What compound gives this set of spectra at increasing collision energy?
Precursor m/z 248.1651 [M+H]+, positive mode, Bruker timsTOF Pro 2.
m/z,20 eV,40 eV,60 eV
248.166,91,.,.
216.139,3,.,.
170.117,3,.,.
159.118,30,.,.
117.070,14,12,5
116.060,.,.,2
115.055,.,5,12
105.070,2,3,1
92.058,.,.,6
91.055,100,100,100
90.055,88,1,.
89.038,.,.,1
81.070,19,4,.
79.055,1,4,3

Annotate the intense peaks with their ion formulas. 159.118 C12H15+; 117.070 C9H9+; 115.055 C9H7+; 91.055 C7H7+; 90.055 C3H8NO2+; 81.070 C6H9+
Identify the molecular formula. C15H21NO2
Structure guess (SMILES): COCC(=O)NC1CCC(c2ccccc2)CC1
